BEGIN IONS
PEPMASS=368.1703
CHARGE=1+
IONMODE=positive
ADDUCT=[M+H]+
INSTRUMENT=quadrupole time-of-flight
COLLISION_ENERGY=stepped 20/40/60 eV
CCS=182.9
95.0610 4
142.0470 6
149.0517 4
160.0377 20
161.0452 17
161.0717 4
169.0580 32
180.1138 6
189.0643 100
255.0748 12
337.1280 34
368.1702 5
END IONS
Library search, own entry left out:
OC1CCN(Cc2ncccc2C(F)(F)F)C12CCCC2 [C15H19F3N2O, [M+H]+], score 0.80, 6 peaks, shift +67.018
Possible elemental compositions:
C17H20F3N5O (+2.8 ppm), C17H28F3NS2 (+4.1 ppm), C19H23F2NO4 (+9.6 ppm); 55 CHNOPSFCl formulas within 10 ppm
What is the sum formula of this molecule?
C17H20F3N5O
Which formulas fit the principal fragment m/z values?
337.1280 C16H16F3N4O+; 255.0748 C12H10F3N2O+; 189.0643 C8H8F3N2+; 180.1138 C9H14N3O+; 161.0717 C9H9N2O+; 160.0377 C7H5F3N+
SMILES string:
CN1C(=O)CC(CNCc2ncccc2C(F)(F)F)C1c1cnn(C)c1
